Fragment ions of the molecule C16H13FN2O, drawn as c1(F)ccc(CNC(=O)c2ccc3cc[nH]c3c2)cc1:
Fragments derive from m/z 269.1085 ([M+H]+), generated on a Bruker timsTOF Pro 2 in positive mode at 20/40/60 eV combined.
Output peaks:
{"ions": [[109.0458, 100], [144.0455, 16], [83.0296, 15], [269.1091, 12], [118.0661, 11], [116.0505, 5], [89.0394, 3]]}
